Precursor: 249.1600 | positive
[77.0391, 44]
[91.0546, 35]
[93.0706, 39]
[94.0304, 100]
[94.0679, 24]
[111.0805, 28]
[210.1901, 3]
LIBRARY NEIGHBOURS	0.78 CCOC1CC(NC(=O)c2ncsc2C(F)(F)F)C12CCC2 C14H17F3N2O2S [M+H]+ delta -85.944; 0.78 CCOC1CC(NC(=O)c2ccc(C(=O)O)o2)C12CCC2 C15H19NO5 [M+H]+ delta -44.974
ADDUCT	[M+H-H2O]+
CANDIDATE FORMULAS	C14H22N2O3 (+0.9 ppm), C12H27O4P (-5.3 ppm), C13H27ClO3 (-6.0 ppm); 12 CHNOPSFCl formulas within 10 ppm
FORMULA	C14H22N2O3
FRAGMENTS	111.0805 C7H11O+; 94.0304 C5H4NO+; 93.0706 C7H9+; 91.0546 C7H7+; 77.0391 C6H5+
GROUPS	amide, alcohol
SMILES	CCOC1CC(O)(CNC(=O)c2ccc[nH]2)C1(C)C
INSTRUMENT	Bruker timsTOF Pro 2
COLLISION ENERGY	40 eV
CCS	161.7
